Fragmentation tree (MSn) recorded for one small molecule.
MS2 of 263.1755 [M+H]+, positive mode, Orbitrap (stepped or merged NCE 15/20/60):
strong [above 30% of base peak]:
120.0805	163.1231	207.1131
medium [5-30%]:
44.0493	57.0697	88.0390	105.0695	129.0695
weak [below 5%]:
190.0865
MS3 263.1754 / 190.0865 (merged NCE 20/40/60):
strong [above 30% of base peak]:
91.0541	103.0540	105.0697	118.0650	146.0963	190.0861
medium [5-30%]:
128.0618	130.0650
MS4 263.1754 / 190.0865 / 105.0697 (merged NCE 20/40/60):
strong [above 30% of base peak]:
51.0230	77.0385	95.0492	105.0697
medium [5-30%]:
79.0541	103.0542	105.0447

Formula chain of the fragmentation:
C15H23N2O2+, minus C4H11N gives C11H12NO2+, minus C3H3NO2 gives C8H9+
formula: C15H22N2O2
smiles: CC(C)(C)OC(=O)N1CCNCC1c1ccccc1
name: tert-Butyl 2-phenylpiperazine-1-carboxylate
